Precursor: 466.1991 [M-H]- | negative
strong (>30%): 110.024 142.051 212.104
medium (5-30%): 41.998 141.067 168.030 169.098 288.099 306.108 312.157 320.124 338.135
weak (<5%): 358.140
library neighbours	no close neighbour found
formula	C22H30FN3O7
smiles	COC(=O)CC(NC(=O)C(C)NC(=O)C(NC(=O)OCc1ccccc1)C(C)C)C(=O)CF
instrument	Orbitrap ID-X
collision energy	30% (normalized)
